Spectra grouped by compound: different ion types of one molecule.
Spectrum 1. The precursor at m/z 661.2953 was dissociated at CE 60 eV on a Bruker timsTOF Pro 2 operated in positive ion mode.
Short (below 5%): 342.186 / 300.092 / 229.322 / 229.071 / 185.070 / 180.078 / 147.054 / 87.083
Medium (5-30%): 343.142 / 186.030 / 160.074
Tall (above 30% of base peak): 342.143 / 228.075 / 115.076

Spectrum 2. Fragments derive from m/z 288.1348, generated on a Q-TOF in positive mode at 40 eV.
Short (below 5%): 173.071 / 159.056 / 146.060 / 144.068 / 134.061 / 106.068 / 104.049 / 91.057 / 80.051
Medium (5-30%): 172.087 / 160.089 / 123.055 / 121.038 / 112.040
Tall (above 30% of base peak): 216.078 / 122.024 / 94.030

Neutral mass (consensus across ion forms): 319.1530 from 661.2953 as [2M+Na]+; 319.1537 from 288.1348 as [M+H-CH3OH]+
1. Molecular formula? C16H21N3O4
2. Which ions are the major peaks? from the [M+H-CH3OH]+ precursor, 216.078 C11H10N3O2+, 160.089 C9H10N3+, 123.055 C6H7N2O+, 122.024 C6H4NO2+, 94.030 C5H4NO+
3. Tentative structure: COC1(c2noc(-c3ncccc3OC(C)C)n2)CCOCC1
